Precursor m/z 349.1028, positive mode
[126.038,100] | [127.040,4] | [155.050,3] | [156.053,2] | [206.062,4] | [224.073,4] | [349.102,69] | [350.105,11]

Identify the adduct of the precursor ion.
[M+H]+
Molecular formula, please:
C17H17FN2O3S
Functional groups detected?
ester; lactam; benzene ring; thiazole; aryl fluoride
Enter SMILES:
Cc1nc(C)c(COC(=O)c2cc(N3CCCC3=O)ccc2F)s1
Name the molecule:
(2,4-dimethyl-1,3-thiazol-5-yl)methyl 2-fluoro-5-(2-oxopyrrolidin-1-yl)benzoate
MS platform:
Bruker timsTOF Pro 2
Which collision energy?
20 eV
CCS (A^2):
178.2
